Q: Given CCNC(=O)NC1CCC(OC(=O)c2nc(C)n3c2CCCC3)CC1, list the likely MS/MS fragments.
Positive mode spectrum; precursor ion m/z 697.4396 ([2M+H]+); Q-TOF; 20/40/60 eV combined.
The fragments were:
98.0956 (5) = C6H12N+
163.0849 (12) = C9H11N2O+
169.1345 (63) = C9H17N2O+
170.1278 (2)
171.1384 (2)
181.0976 (39) = C9H13N2O2+
203.0802 (40) = C11H11N2O2+
349.2235 (100) = C18H29N4O3+
CCS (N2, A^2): 269.7
